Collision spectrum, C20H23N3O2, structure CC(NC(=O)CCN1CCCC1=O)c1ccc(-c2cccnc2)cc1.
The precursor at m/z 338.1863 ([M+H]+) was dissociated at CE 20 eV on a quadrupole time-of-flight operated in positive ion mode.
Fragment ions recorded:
Big peaks [above 30% of base peak] at m/z 140.071 [C7H10NO2+]; 182.097 [C13H12N+].
Mid-size peaks [5-30%] at m/z 98.061 [C5H8NO+]; 157.098 [C7H13N2O2+].
Small peaks [below 5%] at m/z 338.188 [C20H24N3O2+].
CCS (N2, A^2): 188.9
